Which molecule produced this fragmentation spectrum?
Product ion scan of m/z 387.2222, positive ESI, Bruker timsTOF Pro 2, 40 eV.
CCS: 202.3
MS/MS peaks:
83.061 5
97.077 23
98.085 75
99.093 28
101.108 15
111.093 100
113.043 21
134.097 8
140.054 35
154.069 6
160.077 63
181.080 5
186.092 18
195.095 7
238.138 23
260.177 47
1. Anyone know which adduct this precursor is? [M+H]+
2. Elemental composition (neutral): C21H30N4OS
3. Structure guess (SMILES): Cc1cccc(NC(=O)CN2CCN(Cc3ncc(C(C)C)s3)CC2)c1C
4. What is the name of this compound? N-(2,3-dimethylphenyl)-2-(4-{[5-(propan-2-yl)-1,3-thiazol-2-yl]methyl}piperazin-1-yl)acetamide
